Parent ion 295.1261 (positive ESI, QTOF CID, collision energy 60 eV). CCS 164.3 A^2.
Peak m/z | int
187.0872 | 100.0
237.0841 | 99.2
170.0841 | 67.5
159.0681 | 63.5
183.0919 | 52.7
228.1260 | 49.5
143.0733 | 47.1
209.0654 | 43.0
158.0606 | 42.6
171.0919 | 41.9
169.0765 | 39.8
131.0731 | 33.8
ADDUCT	[M+H]+
FORMULA	C15H16F2N2O2
SMILES	Cc1cc(N2CCC(O)C2)c2cc(OC(F)F)ccc2n1
